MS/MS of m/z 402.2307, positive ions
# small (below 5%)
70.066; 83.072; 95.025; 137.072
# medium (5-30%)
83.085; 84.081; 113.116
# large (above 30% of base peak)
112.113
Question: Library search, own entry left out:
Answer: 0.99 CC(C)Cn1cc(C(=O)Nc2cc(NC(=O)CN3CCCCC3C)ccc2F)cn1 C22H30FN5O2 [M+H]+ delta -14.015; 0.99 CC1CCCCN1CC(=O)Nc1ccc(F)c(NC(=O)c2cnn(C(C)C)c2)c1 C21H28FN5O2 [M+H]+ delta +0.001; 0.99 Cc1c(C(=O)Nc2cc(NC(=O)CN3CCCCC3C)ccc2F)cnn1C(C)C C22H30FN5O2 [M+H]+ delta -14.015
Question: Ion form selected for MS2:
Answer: [M+H]+
Question: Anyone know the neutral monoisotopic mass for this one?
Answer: 401.2227
Question: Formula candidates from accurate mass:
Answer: C20H35NO5S (-0.4 ppm), C21H28FN5O2 (+1.8 ppm), C16H35NO10 (-6.7 ppm), C12H32ClN9O4 (-7.9 ppm); 58 CHNOPSFCl formulas within 10 ppm
Question: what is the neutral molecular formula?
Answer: C21H28FN5O2
Question: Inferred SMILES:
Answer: c1(C(=O)Nc2cc(NC(=O)CN3CCCCC3C)ccc2F)cnn(CCC)c1
Question: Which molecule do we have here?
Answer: N-{2-fluoro-5-[2-(2-methylpiperidin-1-yl)acetamido]phenyl}-1-propyl-1H-pyrazole-4-carboxamide
Question: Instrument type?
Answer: Bruker timsTOF Pro 2
Question: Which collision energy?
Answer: 60 eV
Question: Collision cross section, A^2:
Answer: 204.6
